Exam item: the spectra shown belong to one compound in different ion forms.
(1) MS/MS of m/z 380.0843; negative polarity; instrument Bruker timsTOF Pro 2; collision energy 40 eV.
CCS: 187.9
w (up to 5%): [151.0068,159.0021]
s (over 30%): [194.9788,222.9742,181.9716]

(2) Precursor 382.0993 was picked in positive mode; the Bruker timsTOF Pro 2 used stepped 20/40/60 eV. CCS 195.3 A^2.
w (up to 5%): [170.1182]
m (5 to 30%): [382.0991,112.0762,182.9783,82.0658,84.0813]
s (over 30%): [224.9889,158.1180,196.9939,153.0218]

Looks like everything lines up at 381.0916 from 380.0843 as [M-H]-, 381.0920 from 382.0993 as [M+H]+ neutral.
FORMULA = C17H20ClN3O3S
FRAGMENTS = from the [M-H]- precursor, 222.9742 C9H4ClN2OS-; 194.9788 C8H4ClN2S-; 181.9716 C7H3ClN2S-; 151.0068 C7H4ClN2-
SMILES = c12cc(Cl)ccc1nc(SCC(=O)N1CCC(C(=O)OCC)CC1)[nH]2
